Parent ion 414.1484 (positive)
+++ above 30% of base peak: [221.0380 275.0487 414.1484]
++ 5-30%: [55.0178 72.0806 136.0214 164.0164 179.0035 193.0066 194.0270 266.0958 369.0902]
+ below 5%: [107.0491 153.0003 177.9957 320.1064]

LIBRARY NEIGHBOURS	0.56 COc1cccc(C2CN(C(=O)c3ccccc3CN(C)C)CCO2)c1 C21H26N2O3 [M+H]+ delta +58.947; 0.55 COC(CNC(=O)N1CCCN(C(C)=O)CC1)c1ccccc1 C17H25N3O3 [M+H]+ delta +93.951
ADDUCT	[M+H]+
CANDIDATE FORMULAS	C21H23N3O4S (+0.5 ppm), C12H22F6N5O2P (-1.0 ppm), C13H22ClF6N5O (-1.4 ppm), C22H16FN7O (+2.6 ppm), C23H25Cl2N3 (-3.5 ppm); 82 CHNOPSFCl formulas within 5 ppm
FORMULA	C21H23N3O4S
SMILES	c1cccc(OCCC(=O)N(CCN(C)C)c2nc3cc4c(cc3s2)OCO4)c1
INSTRUMENT	Orbitrap ID-X, MSn scans merged into one pseudo-MS2
COLLISION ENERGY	NCE 20/30/40/60 merged
